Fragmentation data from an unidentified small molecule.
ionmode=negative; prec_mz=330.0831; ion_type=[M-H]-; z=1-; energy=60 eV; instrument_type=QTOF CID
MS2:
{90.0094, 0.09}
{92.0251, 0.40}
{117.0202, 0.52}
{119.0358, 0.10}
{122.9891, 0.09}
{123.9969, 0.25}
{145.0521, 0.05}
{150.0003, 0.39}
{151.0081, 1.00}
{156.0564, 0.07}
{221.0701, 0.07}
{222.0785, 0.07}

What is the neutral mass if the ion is [M-H]-? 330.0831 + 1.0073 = 331.0904 Da.
Accurate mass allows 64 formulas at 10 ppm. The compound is C15H14FN5OS (+0.2 ppm, 11 rings plus double bonds).
Top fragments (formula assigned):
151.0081 C5H3N4S-, loss of C10H10FNO
119.0358 C5H3N4-, loss of C10H10FNOS
117.0202 C5HN4-, loss of C10H12FNOS
Fragments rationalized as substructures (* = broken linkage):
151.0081 *Sc1ncnc2[nH]cnc12
119.0358 *c1ncnc2[nH]cnc12
117.0202 *c1ncnc2[nH]cnc12
ID: Cc1ccc(NC(=O)C(C)Sc2ncnc3[nH]cnc23)c(F)c1  FORMULA: C15H14FN5OS
Stereochemistry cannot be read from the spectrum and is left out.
